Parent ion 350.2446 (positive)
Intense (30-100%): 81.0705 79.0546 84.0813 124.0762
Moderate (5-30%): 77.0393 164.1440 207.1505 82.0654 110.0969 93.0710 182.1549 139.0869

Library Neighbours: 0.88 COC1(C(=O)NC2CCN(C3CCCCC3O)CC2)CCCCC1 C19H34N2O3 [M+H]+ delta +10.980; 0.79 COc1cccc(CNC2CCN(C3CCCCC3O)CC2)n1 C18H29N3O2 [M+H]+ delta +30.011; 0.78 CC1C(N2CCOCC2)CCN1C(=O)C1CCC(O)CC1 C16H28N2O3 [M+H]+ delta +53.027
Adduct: [M+H]+
Formula: C19H31N3O3
Precursor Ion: C19H32N3O3+
Fragments: 84.0813 C5H10N+; 81.0705 C6H9+; 79.0546 C6H7+
Diagnostic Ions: 84.0813 = tetrahydropyridinium (piperidine type)
Groups: amide; alcohol; tertiary amine; piperidine
Smiles: CCC(C)c1cc(C(=O)NC2CCN(C3CCCCC3O)CC2)on1
Name: 3-(butan-2-yl)-N-[1-(2-hydroxycyclohexyl)piperidin-4-yl]-1,2-oxazole-5-carboxamide
Instrument: Bruker timsTOF Pro 2
Collision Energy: 60 eV
Ccs: 194.0
